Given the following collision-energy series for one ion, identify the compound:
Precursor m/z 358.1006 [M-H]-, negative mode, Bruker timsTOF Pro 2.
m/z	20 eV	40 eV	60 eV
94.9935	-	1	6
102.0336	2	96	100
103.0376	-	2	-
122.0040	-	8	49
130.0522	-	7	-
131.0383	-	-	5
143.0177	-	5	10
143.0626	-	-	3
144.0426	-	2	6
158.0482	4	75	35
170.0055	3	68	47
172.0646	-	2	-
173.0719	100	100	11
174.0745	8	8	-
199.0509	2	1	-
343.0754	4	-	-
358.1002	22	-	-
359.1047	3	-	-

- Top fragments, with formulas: 173.0719 C10H9N2O-; 170.0055 C7H2F2NO2-; 158.0482 C9H6N2O-; 143.0177 C9H2FN-; 122.0040 C6HFNO-
- Provide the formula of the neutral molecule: C18H15F2N3O3
- Translate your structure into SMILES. COc1c(F)cc(NC(=O)Cc2nn(C)c(=O)c3ccccc23)cc1F
